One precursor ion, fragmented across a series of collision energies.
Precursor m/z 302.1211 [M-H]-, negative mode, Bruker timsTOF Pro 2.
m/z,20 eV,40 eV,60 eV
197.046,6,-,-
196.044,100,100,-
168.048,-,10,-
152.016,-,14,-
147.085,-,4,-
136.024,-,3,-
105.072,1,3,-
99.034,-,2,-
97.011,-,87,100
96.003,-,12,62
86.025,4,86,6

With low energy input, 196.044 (C9H10NO2S-) is the prominent product ion; with high energy input, 97.011 (C5H5S-) is.
FRAGMENTS: 196.044 C9H10NO2S-, 168.048 C8H10NOS-, 97.011 C5H5S-, 96.003 C5H4S-, 86.025 C3H4NO2-
FORMULA: C17H21NO2S
SMILES: CC(c1ccccc1)C(C)(O)C(=O)NCCc1cccs1
